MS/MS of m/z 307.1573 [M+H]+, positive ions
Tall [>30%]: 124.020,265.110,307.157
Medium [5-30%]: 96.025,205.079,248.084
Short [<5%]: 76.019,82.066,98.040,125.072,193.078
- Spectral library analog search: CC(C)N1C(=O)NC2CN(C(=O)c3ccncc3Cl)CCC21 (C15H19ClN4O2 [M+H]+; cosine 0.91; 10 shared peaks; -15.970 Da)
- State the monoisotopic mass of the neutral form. 306.1492
- Formulas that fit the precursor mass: C17H23ClN2O (+0.4 ppm), C8H19FN10S (+0.4 ppm), C15H19FN4O2 (+2.7 ppm), C9H21F3N4O4 (-4.8 ppm); 26 CHNOPSFCl formulas within 10 ppm
- So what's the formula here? C15H19FN4O2
- Functional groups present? amide, urea, pyridine, piperidine, aryl fluoride
- Structure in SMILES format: CC(C)N1C(=O)NC2CN(C(=O)c3ccncc3F)CCC21
- Which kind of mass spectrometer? Bruker timsTOF Pro 2
- Energy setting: stepped 20/40/60 eV
- Collision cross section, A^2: 184.8
